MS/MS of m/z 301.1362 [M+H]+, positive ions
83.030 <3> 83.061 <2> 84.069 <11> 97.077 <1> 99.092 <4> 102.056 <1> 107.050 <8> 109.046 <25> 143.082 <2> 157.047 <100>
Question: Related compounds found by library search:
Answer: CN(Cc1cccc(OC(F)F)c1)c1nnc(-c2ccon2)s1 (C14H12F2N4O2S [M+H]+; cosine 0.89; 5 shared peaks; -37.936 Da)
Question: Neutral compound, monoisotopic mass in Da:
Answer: 300.1285
Question: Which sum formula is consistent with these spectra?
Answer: C14H18F2N2O3
Question: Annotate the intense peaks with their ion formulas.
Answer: 157.047 C8H7F2O+; 99.092 C5H11N2+; 84.069 C4H8N2+
Question: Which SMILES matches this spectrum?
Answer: O=C(O)CN1CCN(Cc2cccc(OC(F)F)c2)CC1
Question: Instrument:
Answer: Bruker timsTOF Pro 2
Question: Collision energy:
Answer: 40 eV
Question: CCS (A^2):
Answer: 165.9
